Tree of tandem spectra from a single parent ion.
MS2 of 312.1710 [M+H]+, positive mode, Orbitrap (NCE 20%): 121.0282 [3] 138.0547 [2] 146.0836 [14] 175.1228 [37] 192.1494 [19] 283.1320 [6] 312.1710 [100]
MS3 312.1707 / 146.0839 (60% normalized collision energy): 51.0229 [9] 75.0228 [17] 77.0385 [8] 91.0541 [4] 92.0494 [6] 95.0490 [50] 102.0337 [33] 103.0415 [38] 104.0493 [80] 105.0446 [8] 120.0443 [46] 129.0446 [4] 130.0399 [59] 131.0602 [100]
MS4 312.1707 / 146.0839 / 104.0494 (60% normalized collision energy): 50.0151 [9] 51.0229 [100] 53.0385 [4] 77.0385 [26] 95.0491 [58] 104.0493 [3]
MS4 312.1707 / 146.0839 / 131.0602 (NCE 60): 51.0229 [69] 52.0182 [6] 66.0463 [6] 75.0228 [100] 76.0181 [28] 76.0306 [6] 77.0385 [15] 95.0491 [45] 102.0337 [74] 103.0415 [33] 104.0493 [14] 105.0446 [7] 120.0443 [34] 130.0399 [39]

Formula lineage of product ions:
C18H22N3O2+, minus C9H12NO2 gives C9H10N2+, minus C2H4N gives C7H6N+
C18H22N3O2+, minus C9H12NO2 gives C9H10N2+, minus CH3 gives C8H7N2+
formula: C18H21N3O2
smiles: CCN(CC)c1ccc(C=NNC(=O)c2ccc(O)cc2)cc1
